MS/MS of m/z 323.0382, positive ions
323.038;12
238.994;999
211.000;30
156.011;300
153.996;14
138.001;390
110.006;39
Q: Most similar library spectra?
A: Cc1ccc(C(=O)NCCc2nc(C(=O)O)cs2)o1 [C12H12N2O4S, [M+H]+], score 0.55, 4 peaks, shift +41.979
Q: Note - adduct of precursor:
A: [M+H]+
Q: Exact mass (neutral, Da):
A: 322.0307
Q: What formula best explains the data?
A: C11H10N6O2S2
Q: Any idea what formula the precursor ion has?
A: C11H11N6O2S2+
Q: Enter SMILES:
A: Cn1c(SCC(=O)Nc2ncn[nH]2)nc2ccsc2c1=O
Q: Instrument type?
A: Orbitrap ID-X
Q: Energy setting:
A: merged NCE 15/20/60
